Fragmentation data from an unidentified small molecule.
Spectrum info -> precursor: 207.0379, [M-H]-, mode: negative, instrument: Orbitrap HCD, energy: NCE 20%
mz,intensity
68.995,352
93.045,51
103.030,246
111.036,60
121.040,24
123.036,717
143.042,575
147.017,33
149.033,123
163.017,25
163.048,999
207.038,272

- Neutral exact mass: 208.0460
- Which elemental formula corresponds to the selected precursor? C7H6F3N2O2-
- Dominant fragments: 163.048 C6H6F3N2-; 143.042 C6H5F2N2-; 123.036 C6H4FN2-
- Formula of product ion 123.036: C6H4FN2-
- Neutral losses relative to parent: CO2 (carbon dioxide) to 163.048
- Suggest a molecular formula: C7H7F3N2O2
- What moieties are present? carboxylic acid, pyrazole, trifluoromethyl
- Which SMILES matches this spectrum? FC(F)(F)c1nn(CC(=O)O)cc1C
